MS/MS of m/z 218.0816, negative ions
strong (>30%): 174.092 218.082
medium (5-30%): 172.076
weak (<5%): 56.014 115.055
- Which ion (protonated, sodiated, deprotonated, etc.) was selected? [M-H]-
- Provide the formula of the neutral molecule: C12H13NO3
- Neutral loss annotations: CO2 (carbon dioxide) to 174.092, CH2O2 (formic acid (or H2O + CO)) to 172.076
- Functional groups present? carboxylic acid, amide, benzene ring
- Compound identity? 2-(2,3-dihydro-1H-inden-5-ylformamido)acetic acid
- Compound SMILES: N(CC(=O)O)C(=O)c1ccc2c(c1)CCC2
- Which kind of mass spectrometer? Orbitrap ID-X
- Which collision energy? stepped or merged NCE 20/30/60
